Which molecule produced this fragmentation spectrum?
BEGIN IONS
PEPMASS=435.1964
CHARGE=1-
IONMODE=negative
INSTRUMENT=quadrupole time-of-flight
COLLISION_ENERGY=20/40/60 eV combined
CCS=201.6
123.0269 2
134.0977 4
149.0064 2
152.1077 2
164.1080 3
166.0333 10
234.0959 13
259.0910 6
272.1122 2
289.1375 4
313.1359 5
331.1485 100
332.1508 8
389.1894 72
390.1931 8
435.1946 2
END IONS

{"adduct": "[M+HCOO]-", "neutral_mass": "390.1977", "precursor_ion": "C22H31N2O5S-", "fragments": "389.1894 C21H29N2O3S-; 331.1485 C18H23N2O2S-; 234.0959 C13H16NOS-", "neutral_losses": "CH2O2 (formic acid from the adduct) to 389.1894", "formula": "C21H30N2O3S", "groups": "amide; alcohol; piperidine; thiophene", "smiles": "CC(C)(O)CC(=O)NC1(C2CCN(C(=O)C3CC3c3ccsc3)CC2)CC1"}
